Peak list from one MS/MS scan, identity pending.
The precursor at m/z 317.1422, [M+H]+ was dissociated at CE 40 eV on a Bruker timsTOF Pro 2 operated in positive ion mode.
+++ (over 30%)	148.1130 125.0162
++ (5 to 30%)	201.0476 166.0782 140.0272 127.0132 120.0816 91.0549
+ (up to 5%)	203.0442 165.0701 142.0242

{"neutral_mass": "316.1342", "precursor_ion": "C18H22ClN2O+", "fragments": "148.1130 C10H14N+; 140.0272 C7H7ClN+; 125.0162 C7H6Cl+; 120.0816 C8H10N+; 91.0549 C7H7+", "diagnostic_ions": "125.0162 = chlorobenzyl, 91.0549 = benzyl/tropylium", "formula": "C18H21ClN2O", "rdbe": "9", "groups": "amide; tertiary amine; benzene ring; aryl chloride", "smiles": "CCN(C)C(C(=O)NCc1ccc(Cl)cc1)c1ccccc1"}
